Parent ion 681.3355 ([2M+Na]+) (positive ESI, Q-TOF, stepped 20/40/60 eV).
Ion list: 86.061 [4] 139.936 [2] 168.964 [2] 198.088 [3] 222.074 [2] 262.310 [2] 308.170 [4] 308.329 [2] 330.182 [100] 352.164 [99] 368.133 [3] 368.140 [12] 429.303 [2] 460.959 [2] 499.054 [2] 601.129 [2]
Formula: C18H23N3O3
Groups: amide, benzene ring, piperidine
Smiles: Cc1ccc(C2C(C)CCCN2C(=O)Cn2nc(C)oc2=O)cc1
